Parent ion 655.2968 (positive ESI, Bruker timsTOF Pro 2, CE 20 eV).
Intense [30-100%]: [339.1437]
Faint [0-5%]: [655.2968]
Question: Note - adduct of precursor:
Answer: [2M+Na]+
Question: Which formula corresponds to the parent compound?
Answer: C16H20N4O3
Question: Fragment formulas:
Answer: 339.1437 C16H20N4NaO3+
